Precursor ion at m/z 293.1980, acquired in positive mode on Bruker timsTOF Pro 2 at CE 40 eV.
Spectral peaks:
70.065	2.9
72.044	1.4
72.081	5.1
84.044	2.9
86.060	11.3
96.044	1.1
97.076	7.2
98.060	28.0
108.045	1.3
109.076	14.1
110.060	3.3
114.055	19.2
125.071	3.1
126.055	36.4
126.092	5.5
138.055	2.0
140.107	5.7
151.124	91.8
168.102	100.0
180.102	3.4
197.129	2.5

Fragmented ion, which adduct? [M+H]+. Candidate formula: C15H24N4O2. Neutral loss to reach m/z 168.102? C6H11N3. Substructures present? amide, lactam, pyrazole. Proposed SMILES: Cc1cc(C)n(CC(C)CNC(=O)C2CCC(=O)NC2)n1.
